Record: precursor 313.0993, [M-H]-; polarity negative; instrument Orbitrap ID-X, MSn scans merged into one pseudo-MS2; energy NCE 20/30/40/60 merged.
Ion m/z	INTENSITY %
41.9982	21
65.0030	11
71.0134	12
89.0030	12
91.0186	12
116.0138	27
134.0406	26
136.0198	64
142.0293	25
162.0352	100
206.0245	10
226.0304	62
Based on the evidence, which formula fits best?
C14H16F2N2O4
Predicted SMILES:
O=C(CC(C(=O)O)N1CCOCC1)Nc1ccc(F)cc1F
